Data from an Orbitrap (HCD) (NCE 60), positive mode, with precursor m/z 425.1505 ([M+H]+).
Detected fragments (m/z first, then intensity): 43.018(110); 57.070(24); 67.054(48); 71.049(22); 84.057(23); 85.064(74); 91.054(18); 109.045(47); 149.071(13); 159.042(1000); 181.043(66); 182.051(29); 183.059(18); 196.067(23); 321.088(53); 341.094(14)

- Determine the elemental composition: C21H23F3N2O2S
- Please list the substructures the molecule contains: thioether, benzene ring, pyrimidine, trifluoromethyl
- Assigned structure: c12c(c(SCc3ccc(C(F)(F)F)cc3)nc(=O)n1CC1CCCO1)CCCC2
